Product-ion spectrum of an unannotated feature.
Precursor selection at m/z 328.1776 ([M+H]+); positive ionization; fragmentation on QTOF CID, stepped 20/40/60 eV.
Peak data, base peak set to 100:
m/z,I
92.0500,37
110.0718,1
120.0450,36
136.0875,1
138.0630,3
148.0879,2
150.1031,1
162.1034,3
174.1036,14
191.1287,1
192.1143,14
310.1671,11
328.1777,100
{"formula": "C17H21N5O2", "smiles": "Cc1ncccc1C(=O)NCC1CCC(c2nc(C3CC3)n[nH]2)O1"}
